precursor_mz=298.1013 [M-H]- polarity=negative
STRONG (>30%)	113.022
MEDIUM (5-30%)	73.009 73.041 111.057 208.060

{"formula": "C13H15F2N3O3", "precursor_ion": "C13H14F2N3O3-", "groups": "amide; imide; secondary amine; urea; benzene ring; aryl fluoride", "smiles": "NC(=O)NC(=O)CNC1CCOC1c1ccc(F)c(F)c1", "instrument": "Bruker timsTOF Pro 2", "collision_energy": "40 eV", "ccs": "174.6"}
